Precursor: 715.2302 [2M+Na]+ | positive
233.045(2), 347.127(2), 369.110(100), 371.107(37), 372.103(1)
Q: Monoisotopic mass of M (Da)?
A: 346.1197
Q: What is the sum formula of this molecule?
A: C17H19ClN4O2
Q: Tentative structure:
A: Cc1nn(-c2ccc(C(=O)NC3(C)CCNC3=O)cc2)c(C)c1Cl
Q: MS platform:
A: Bruker timsTOF Pro 2
Q: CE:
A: 20/40/60 eV combined
Q: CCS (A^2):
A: 263.2
